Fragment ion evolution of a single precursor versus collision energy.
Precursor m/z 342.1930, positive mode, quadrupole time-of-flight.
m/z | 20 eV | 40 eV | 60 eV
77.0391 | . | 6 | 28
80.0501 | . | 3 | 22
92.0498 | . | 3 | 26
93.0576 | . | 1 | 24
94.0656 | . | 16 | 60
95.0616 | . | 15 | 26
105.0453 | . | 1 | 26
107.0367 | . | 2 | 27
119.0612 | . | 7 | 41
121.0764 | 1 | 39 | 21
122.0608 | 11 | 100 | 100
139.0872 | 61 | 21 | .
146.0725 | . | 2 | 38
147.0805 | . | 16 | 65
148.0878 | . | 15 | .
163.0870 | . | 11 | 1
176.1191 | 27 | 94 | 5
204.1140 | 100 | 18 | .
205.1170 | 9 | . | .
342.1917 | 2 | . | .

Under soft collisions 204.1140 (C11H14N3O+) leads; under hard collisions 122.0608 (C7H8NO+) leads.
Which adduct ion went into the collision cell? [M+H]+. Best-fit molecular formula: C18H23N5O2. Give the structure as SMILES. COc1cccc(CNC2CC(=O)N(C3CC3)C2c2ccnn2C)n1. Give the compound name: (4R,5R)-1-cyclopropyl-4-{[(6-methoxypyridin-2-yl)methyl]amino}-5-(1-methyl-1H-pyrazol-5-yl)pyrrolidin-2-one.
